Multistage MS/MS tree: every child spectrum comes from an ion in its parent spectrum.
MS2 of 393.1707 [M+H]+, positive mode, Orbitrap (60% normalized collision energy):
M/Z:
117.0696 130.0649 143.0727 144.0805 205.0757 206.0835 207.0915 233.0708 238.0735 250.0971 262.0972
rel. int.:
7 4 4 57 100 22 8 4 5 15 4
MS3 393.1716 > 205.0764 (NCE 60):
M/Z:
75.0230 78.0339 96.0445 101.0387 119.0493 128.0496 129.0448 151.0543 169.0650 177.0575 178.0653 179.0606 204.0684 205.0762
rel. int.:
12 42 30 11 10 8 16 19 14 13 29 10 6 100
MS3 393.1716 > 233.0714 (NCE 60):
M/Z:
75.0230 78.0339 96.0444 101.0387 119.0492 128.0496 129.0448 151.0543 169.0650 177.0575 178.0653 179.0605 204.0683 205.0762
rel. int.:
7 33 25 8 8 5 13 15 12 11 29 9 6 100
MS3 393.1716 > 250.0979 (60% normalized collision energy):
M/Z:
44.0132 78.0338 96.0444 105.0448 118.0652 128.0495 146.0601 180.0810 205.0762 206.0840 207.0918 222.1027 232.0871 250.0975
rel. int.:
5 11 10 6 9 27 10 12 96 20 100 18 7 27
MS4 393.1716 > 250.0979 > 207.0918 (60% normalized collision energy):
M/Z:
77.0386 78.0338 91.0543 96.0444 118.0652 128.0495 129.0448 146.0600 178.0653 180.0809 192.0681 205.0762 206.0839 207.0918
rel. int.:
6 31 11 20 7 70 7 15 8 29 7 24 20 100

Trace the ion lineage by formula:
C25H21N4O+ -(C11H12N2O)-> C14H9N2+
C25H21N4O+ -(C10H12N2)-> C15H9N2O+
C25H21N4O+ -(C10H9N)-> C15H12N3O+ -(CHNO)-> C14H11N2+
FORMULA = C25H20N4O
SMILES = O=C(NCCc1c[nH]c2ccccc12)c1cc(-c2ccccn2)nc2ccccc12
